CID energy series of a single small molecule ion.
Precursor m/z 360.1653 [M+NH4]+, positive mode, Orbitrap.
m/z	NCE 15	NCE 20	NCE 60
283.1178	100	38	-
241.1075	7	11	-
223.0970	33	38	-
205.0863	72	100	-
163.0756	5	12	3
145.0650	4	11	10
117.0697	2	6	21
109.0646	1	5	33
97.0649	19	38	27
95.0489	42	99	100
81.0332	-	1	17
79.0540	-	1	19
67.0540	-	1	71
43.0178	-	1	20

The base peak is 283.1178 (C14H19O6+) when the collision energy is low and 95.0489 (C6H7O+) when it is high.
{"formula": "C16H22O8", "smiles": "CC(=O)OC(C)C(C=CC(O)C(O)C1CC=CC(=O)O1)OC(C)=O", "name": "6-(1,2-Dihydroxy-5,6-diacetoxy-3-heptenyl)-5,6-dihydro-2H-pyran-2-one"}
